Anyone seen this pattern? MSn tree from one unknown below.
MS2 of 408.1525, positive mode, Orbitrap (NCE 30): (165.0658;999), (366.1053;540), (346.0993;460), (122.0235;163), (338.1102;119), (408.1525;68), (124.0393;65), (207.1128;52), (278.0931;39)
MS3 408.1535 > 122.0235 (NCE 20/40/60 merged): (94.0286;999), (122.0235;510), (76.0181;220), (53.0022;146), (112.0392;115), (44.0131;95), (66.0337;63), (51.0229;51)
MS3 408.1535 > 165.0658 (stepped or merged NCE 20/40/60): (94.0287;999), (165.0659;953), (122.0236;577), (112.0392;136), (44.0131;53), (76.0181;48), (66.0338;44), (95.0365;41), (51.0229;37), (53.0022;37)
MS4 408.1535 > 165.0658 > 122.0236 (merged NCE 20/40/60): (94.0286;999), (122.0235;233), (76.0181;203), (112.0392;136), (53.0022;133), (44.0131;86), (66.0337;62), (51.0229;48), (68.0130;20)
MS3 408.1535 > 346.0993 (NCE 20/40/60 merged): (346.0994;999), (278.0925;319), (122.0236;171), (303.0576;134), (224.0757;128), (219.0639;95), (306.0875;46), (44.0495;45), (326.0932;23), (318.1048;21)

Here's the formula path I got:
C20H21F3N3O3+ -(C14H17F3N2O)-> C6H4NO2+
C20H21F3N3O3+ -(C12H12F3NO)-> C8H9N2O2+ -(C2H5N)-> C6H4NO2+
C20H21F3N3O3+ -(C3H7F)-> C17H14F2N3O3+
{"adduct": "[M+H]+", "formula": "C20H20F3N3O3", "smiles": "CC(C)Oc1cncc(C(=O)N2CCNC(=O)C2c2ccc(C(F)(F)F)cc2)c1"}
